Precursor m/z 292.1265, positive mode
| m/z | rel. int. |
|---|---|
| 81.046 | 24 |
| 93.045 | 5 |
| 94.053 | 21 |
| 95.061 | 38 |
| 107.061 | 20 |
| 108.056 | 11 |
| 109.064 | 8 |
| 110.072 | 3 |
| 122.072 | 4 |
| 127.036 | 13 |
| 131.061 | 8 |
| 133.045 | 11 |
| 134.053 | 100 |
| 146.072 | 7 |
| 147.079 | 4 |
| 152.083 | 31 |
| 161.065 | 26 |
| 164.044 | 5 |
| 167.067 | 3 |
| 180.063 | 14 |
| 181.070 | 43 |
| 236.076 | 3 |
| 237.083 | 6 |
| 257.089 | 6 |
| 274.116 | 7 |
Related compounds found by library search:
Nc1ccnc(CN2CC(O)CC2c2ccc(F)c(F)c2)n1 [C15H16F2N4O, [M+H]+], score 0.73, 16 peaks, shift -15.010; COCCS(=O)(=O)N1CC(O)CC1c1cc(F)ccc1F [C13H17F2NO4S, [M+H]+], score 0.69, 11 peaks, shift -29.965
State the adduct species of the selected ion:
[M+H]+
What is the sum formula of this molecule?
C15H15F2N3O
Assign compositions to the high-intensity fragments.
181.070 C10H9F2N+, 152.083 C7H10N3O+, 94.053 C5H6N2+
How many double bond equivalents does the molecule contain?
9
Give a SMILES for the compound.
OC1CC(c2cc(F)ccc2F)N(Cc2ncccn2)C1
Structure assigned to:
5-(2,5-difluorophenyl)-1-[(pyrimidin-2-yl)methyl]pyrrolidin-3-ol
Instrument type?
Bruker timsTOF Pro 2
Which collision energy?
40 eV
Collision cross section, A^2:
160.8
